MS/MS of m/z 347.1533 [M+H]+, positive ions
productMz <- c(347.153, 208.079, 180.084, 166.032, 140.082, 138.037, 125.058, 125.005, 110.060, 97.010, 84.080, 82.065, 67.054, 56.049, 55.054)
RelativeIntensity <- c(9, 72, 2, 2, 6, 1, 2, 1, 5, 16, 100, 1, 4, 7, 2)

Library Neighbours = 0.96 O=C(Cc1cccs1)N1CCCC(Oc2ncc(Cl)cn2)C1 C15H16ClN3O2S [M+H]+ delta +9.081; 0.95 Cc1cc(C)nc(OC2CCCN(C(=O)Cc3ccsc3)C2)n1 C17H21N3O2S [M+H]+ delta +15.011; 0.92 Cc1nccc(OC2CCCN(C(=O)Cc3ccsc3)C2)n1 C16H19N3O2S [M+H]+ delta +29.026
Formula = C17H22N4O2S
Precursor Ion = C17H23N4O2S+
Diagnostic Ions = 84.080 = tetrahydropyridinium (piperidine type)
Smiles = CN(C)c1nccnc1OC1CCCN(C(=O)Cc2cccs2)C1
Instrument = Orbitrap ID-X
Collision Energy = NCE 20/30/60 merged
